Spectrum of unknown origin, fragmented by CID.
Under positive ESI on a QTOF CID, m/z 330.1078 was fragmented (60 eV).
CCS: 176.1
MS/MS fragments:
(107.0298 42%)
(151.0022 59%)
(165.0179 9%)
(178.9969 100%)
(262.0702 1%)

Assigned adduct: [M+H]+. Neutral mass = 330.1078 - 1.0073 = 329.1005 Da.
Against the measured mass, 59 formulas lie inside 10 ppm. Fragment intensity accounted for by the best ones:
C17H16FN3OS +2.2 ppm, 100%
C13H16FN3O6 -5.4 ppm, 100%
C14H14F3N3O3 +5.5 ppm, 100%
C9H12F5N7O -5.5 ppm, 100%
Fragment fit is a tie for C17H16FN3OS and C13H16FN3O6. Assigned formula C17H16FN3OS (+2.2 ppm, RDBE 11).
Subformula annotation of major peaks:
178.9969 C9H4FOS+, loss of C8H13N3
151.0022 C8H4FS+, loss of C9H13N3O
The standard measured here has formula C17H16FN3OS and structure O=C(c1cc2cc(F)ccc2s1)N1CCCC1Cn1cccn1.
